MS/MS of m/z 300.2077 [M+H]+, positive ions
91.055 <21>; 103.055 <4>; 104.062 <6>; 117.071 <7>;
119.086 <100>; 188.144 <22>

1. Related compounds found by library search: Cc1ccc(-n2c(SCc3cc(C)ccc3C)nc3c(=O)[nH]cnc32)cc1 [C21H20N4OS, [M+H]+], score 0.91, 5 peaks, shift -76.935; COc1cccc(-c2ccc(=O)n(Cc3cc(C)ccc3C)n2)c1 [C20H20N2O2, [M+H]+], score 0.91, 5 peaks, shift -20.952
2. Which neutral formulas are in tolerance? C18H25N3O (+2.2 ppm), C8H23F2N9O (+3.5 ppm), C8H26FN9S (-3.9 ppm), C11H22FN9 (+7.4 ppm), C15H29N3OS (-9.1 ppm); 11 CHNOPSFCl formulas within 10 ppm
3. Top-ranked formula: C18H25N3O
4. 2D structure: CCc1ccc(CN(Cc2nnc(C(C)C)o2)C2CC2)cc1
5. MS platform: Bruker timsTOF Pro 2
6. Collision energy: 20/40/60 eV combined
7. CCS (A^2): 175.5
